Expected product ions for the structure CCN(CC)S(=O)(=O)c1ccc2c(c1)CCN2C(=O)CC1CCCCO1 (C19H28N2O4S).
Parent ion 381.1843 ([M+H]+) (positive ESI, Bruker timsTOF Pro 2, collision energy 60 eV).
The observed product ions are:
strong (>30%): 85.0651 [C5H9O+] 118.0654 [C8H8N+] 134.0603 [C8H8NO+]
medium (5-30%): 67.0544 [C5H7+] 79.0544 [C6H7+] 81.0702 [C6H9+] 91.0544 [C7H7+] 117.0575 [C8H7N+] 128.0497 [C9H6N+] 136.0752 [C8H10NO+] 146.0602 [C9H8NO+] 160.0756 [C10H10NO+]
CCS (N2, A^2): 198.8
